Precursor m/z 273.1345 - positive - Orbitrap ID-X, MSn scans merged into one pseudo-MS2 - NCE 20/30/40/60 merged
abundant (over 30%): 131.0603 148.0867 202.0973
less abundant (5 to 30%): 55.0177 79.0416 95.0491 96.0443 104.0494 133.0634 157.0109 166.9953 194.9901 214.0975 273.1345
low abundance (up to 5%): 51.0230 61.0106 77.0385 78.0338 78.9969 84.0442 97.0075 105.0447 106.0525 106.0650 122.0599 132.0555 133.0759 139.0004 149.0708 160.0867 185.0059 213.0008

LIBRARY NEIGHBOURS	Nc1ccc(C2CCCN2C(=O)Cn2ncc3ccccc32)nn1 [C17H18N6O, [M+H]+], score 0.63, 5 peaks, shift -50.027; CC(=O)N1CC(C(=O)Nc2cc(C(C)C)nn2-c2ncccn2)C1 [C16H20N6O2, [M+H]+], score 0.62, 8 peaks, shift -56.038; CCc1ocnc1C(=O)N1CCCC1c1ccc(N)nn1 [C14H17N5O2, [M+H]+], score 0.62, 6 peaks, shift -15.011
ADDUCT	[M+H]+
NEUTRAL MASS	272.1273
CANDIDATE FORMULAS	C10H21FO7 (+0.3 ppm), C14H16N4O2 (-0.4 ppm), C14H24OS2 (+1.3 ppm), C6H18ClFN8O (-1.4 ppm), C8H22Cl2N6 (-4.0 ppm); 11 CHNOPSFCl formulas within 5 ppm
FORMULA	C14H16N4O2
FRAGMENTS	214.0975 C12H12N3O+; 202.0973 C11H12N3O+; 148.0867 C8H10N3+; 133.0634 C7H7N3+; 104.0494 C7H6N+; 96.0443 C5H6NO+; 79.0416 C5H5N+; 55.0177 C3H3O+
SMILES	CCc1cccnc1-c1noc(C2CN(C(C)=O)C2)n1
